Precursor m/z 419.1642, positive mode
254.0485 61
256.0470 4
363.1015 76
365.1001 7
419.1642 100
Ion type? [M+H]+. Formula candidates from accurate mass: C21H26N2O5S (+1.6 ppm), C13H31ClN6O3S2 (-4.4 ppm), C16H30Cl2F2N4S (+7.9 ppm); 171 CHNOPSFCl formulas within 10 ppm. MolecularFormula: C21H26N2O5S. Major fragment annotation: 363.1015 C17H19N2O5S+; 254.0485 C11H12NO4S+. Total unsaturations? 10. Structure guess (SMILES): CC(C)(C)c1ccc(O)c(NC(=O)c2cccc(S(=O)(=O)N3CCOCC3)c2)c1. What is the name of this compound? N-(5-tert-butyl-2-hydroxyphenyl)-3-(morpholine-4-sulfonyl)benzamide. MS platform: Bruker timsTOF Pro 2. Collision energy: 20 eV. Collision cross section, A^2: 210.5.
